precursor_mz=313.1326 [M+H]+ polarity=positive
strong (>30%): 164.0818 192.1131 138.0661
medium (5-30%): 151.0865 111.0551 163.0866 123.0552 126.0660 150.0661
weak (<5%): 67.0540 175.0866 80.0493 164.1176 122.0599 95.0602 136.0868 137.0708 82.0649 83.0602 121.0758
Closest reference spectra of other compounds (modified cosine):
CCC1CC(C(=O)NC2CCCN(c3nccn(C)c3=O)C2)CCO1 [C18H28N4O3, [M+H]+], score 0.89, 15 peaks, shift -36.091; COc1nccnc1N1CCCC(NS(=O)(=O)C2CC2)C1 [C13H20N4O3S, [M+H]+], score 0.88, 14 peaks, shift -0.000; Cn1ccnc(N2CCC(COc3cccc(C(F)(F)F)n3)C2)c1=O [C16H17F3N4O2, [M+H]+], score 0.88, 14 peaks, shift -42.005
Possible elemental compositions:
C13H20N4O3S (-0.9 ppm), C14H26Cl2O3 (-1.8 ppm), C10H21FN4O4S (-4.6 ppm), C15H21ClF4 (-4.7 ppm); 20 CHNOPSFCl formulas within 5 ppm
What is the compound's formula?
C13H20N4O3S
Write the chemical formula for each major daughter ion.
192.1131 C10H14N3O+, 164.0818 C8H10N3O+, 138.0661 C6H8N3O+
2D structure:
Cn1ccnc(N2CCCC(NS(=O)(=O)C3CC3)C2)c1=O
Instrument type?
Orbitrap ID-X
CE:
60% (normalized)
